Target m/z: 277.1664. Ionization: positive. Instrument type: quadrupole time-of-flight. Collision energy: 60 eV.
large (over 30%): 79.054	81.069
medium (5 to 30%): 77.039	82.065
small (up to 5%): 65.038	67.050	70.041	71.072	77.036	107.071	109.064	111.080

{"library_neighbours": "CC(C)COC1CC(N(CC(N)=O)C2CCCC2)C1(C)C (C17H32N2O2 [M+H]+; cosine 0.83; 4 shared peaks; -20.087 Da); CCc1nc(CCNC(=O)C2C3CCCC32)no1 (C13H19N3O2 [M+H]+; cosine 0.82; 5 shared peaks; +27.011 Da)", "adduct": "[M+H-CH3OH]+", "neutral_mass": "308.1848", "candidate_formulas": "C15H24N4O3 (+1.6 ppm), C15H24F4N2 (-7.2 ppm), C12H28N4O3S (-9.3 ppm), C13H23F3N4O (+9.5 ppm); 14 CHNOPSFCl formulas within 10 ppm", "formula": "C15H24N4O3", "smiles": "n1nccn1CC1(O)CCN(C(=O)C2(OC)CCCCC2)C1"}
